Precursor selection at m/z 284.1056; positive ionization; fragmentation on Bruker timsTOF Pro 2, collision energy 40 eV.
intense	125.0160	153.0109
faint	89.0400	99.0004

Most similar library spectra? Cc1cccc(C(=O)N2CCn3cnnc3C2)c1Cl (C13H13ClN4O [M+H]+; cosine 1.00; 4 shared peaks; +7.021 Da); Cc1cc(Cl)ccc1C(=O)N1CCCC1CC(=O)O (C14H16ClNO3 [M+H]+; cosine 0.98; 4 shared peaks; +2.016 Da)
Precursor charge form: [M+H]+
Neutral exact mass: 283.0975
Candidate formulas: C14H18ClNO3 (+2.8 ppm), C10H11F2N7O (-3.5 ppm), C7H15ClFN7O2 (+8.3 ppm); 31 CHNOPSFCl formulas within 10 ppm
What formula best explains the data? C14H18ClNO3
Main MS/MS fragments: 153.0109 C8H6ClO+; 125.0160 C7H6Cl+; 89.0400 C7H5+
Characteristic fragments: 125.0160 = chlorobenzyl
Structural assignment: Cc1cccc(C(=O)NC(CC(C)C)C(=O)O)c1Cl
Assigned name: (2S)-2-[(2-chloro-3-methylphenyl)formamido]-4-methylpentanoic acid
